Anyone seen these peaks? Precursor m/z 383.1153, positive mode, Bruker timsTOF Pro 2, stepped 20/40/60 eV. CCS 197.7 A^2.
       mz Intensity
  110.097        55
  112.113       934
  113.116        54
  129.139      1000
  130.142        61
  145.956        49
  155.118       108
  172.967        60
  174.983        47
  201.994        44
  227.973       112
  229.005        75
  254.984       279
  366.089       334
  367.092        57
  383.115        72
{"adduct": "[M+H]+", "formula": "C16H20Cl2N6O", "fragments": "366.089 C16H18Cl2N5O+; 254.984 C9H5Cl2N4O+; 155.118 C8H15N2O+; 129.139 C7H17N2+; 112.113 C7H14N+", "smiles": "CC1CCCN(C(=O)Nc2cnn(-c3ncc(Cl)cc3Cl)c2)C1CN"}
